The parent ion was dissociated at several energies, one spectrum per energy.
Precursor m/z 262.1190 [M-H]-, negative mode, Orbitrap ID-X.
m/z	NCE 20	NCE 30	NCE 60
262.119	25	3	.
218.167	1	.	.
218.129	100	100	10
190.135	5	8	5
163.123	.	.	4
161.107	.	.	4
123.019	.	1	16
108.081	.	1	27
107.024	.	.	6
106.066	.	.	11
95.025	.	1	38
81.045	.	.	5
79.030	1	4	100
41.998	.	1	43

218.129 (C12H16N3O-) rules the low-energy spectrum, and 79.030 (C4H3N2-) rules the high-energy one.
1. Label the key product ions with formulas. 218.129 C12H16N3O-, 108.081 C7H10N-, 106.066 C7H8N-, 79.030 C4H3N2-, 41.998 CNO-
2. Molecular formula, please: C13H17N3O3
3. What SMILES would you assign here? O=C(NC(C(=O)O)C1CCCCC1)c1cnccn1
